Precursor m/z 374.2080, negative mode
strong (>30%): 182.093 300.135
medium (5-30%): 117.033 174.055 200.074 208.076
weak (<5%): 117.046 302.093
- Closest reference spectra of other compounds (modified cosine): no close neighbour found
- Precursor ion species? [M-H]-
- Identify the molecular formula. C20H29N3O4
- formula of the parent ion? C20H28N3O4-
- What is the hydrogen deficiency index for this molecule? 8
- Candidate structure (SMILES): CC(C)COC(=O)N1CCCN(C(=O)CNC(=O)Cc2ccccc2)CC1
- Instrument: Bruker timsTOF Pro 2
- CE: 20 eV
- Collision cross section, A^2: 194.0
